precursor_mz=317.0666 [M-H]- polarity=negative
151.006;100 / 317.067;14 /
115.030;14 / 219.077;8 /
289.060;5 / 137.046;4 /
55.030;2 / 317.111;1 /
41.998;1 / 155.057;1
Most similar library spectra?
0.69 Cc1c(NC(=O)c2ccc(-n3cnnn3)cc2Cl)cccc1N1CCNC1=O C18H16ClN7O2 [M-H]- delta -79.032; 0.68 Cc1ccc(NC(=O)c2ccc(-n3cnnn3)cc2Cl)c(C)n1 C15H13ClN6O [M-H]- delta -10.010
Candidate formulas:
C14H16F2O4S (+0.4 ppm), C8H16ClFN4O6 (-1.1 ppm), C12H11ClN8O (-1.8 ppm); 42 CHNOPSFCl formulas within 5 ppm
Molecular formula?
C12H11ClN8O
Functional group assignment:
amide, benzene ring, aryl chloride
Output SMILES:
Cn1cnnc1CNC(=O)c1ccc(-n2cnnn2)cc1Cl
Instrument:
Orbitrap ID-X
CE:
20% (normalized)
